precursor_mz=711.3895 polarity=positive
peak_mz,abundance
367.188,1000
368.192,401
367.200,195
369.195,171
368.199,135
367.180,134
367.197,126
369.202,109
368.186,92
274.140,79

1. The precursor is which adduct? [2M+Na]+
2. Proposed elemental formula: C19H25FN4O
3. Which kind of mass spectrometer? Bruker timsTOF Pro 2
4. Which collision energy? 60 eV
5. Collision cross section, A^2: 265.6
